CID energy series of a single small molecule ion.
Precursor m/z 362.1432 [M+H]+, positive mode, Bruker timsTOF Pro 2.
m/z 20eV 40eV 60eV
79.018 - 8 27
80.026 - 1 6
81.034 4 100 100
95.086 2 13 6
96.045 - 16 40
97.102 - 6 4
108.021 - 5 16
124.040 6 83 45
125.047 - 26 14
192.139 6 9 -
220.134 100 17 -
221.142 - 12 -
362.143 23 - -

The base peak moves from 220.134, C13H18NO2+, at the lowest energy to 81.034, C5H5O+, at the highest.
{"fragments": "221.142 C13H19NO2+; 220.134 C13H18NO2+; 124.040 C6H6NO2+; 108.021 C6H4O2+; 96.045 C5H6NO+; 95.086 C7H11+; 81.034 C5H5O+; 79.018 C5H3O+", "formula": "C19H23NO4S", "smiles": "CC1CCCCC1NC(=O)c1ccc(CS(=O)(=O)c2ccccc2)o1"}
